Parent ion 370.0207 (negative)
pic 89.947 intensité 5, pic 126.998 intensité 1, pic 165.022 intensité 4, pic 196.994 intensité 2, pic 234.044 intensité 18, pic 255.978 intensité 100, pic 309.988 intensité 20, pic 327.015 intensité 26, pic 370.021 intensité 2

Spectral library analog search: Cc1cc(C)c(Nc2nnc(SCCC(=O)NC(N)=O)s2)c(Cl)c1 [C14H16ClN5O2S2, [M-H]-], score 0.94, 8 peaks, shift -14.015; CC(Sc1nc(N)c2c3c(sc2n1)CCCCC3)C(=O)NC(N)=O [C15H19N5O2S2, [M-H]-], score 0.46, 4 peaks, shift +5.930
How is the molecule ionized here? [M-H]-
Which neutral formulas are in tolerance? C13H20Cl2NO3PS (+0.3 ppm), C13H14ClN5O2S2 (+0.6 ppm), C8H9ClF3N9OS (-3.1 ppm), C15H12ClF2N3O2S (-7.3 ppm), C10H10ClN9O3S (-9.7 ppm); 157 CHNOPSFCl formulas within 10 ppm
Empirical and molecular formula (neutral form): C13H14ClN5O2S2
Identify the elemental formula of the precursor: C13H13ClN5O2S2-
Neutral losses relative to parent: CHNO (isocyanic acid) to 327.015
Tentative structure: Cc1ccc(Nc2nnc(SCCC(=O)NC(N)=O)s2)cc1Cl
Instrument: Bruker timsTOF Pro 2
Collision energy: 20 eV
CCS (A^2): 183.5
